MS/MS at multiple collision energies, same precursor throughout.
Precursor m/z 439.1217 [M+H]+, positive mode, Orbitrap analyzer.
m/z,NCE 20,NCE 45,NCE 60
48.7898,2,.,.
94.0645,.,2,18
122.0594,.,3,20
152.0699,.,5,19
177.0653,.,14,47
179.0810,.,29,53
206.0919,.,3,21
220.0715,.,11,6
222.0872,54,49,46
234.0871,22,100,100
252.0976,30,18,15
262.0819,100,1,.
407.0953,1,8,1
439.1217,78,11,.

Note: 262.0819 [C12H12N3O4+] is the top peak at low CE, replaced by 234.0871 [C11H12N3O3+] once the energy is high.
Major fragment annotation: 262.0819 C12H12N3O4+; 234.0871 C11H12N3O3+; 222.0872 C10H12N3O3+; 220.0715 C10H10N3O3+; 206.0919 C10H12N3O2+; 152.0699 C8H10NO2+; 122.0594 C7H8NO+; 94.0645 C6H8N+
Formula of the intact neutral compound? C19H17F3N4O5
Give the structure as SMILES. C(C(=O)Nc1ccc(OC(F)(F)F)cc1)n1c(=O)c2c(OC)c(C)cnc2n(C)c1=O
